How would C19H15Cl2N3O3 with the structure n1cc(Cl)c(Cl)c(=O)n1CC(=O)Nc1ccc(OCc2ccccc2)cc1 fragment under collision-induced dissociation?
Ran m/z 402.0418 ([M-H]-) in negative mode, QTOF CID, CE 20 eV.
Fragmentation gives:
134.0248 13
176.9630 100
310.9868 28
